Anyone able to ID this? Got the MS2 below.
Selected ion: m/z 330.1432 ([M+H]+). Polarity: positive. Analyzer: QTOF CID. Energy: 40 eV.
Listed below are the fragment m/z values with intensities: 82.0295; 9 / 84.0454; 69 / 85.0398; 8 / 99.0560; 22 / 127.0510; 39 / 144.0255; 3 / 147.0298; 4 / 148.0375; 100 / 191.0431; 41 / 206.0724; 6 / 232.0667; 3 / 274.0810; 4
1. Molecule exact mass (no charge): 329.1351
2. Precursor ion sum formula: C15H19F3N3O2+
3. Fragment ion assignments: 191.0431 C7H6F3N2O+, 148.0375 C6H5F3N+, 127.0510 C5H7N2O2+, 99.0560 C4H7N2O+, 84.0454 C4H6NO+
4. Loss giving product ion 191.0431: C8H13NO
5. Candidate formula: C15H18F3N3O2
6. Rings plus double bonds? 7
7. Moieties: amide; lactam; pyridine; trifluoromethyl
8. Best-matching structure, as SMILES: CC(C)(C)N1CC(NC(=O)c2ccncc2C(F)(F)F)CC1=O
